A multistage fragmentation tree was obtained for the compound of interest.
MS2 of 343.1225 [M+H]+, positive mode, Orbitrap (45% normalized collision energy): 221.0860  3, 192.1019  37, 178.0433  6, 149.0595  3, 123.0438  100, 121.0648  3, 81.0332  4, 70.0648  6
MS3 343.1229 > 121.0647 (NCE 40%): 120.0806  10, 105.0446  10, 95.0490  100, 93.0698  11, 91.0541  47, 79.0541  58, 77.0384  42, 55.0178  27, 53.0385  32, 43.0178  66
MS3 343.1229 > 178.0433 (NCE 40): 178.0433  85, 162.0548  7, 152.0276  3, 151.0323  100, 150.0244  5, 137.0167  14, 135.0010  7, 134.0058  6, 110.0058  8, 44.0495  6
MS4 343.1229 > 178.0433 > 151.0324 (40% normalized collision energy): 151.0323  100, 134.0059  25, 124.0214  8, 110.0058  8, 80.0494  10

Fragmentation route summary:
C17H19N4O2S+ -(C9H11NO2)-> C8H8N3S+ -(CHN)-> C7H7N2S+
FORMULA	C17H18N4O2S
SMILES	Cc1cc(C(=O)N2CCN(c3ncnc4ccsc34)CC2)c(C)o1
